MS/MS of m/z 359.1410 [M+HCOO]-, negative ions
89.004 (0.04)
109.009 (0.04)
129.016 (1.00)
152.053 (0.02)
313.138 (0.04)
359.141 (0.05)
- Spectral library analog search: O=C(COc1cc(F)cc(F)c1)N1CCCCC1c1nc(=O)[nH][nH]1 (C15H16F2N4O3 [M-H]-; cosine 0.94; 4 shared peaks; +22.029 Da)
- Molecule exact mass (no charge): 314.1442
- Elemental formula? C15H20F2N2O3
- Which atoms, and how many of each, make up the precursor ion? C16H21F2N2O5-
- Assign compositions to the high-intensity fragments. 313.138 C15H19F2N2O3-; 129.016 C6H3F2O-; 109.009 C6H2FO-
- Note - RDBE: 6
- Output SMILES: O=C(NCCOc1ccc(F)cc1F)NCCC1(O)CCC1
- MS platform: Bruker timsTOF Pro 2
- Energy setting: stepped 20/40/60 eV
- CCS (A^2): 183.0
